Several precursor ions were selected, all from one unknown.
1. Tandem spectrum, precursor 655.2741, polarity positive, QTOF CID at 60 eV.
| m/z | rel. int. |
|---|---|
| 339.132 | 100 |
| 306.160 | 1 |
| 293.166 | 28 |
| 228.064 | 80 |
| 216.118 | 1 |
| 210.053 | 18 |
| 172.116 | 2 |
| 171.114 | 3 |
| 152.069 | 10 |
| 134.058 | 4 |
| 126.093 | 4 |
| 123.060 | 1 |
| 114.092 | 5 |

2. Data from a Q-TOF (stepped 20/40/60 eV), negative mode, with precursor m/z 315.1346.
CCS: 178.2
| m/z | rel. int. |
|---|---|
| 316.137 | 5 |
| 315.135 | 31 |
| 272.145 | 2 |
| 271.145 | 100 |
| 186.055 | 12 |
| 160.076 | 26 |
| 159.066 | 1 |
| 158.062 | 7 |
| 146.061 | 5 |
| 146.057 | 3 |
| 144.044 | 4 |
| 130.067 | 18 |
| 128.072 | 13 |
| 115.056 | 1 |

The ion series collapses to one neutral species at 316.1424 from 655.2741 as [2M+Na]+; 316.1419 from 315.1346 as [M-H]-.
FORMULA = C17H20N2O4
FRAGMENTS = from the [M-H]- precursor, 271.145 C16H19N2O2-; 186.055 C11H8NO2-; 160.076 C10H10NO-; 130.067 C9H8N-; 128.072 C6H10NO2-
SMILES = O=C(O)CC1CCCN1C(=O)CN1C(=O)CCc2ccccc21
